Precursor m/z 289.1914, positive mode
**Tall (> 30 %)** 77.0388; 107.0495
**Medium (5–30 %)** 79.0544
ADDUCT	[M+H]+
FORMULA	C17H24N2O2
FRAGMENTS	107.0495 C7H7O+; 79.0544 C6H7+; 77.0388 C6H5+
DIAGNOSTIC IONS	77.0388 = phenyl
SMILES	O=C(NCC1CC1)C1(NCc2cccc(O)c2)CCCC1
NAME	N-(cyclopropylmethyl)-1-{[(3-hydroxyphenyl)methyl]amino}cyclopentane-1-carboxamide
INSTRUMENT	Bruker timsTOF Pro 2
COLLISION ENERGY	60 eV
CCS	176.9
